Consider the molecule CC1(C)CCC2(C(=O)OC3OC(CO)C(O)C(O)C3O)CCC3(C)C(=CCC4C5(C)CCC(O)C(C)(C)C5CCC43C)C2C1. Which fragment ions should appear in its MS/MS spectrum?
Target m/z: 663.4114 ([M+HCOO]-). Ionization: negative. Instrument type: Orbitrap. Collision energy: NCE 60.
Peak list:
(44.998 151) <CHO2->;
(59.013 63) <C2H3O2->;
(455.353 999) <C30H47O3->
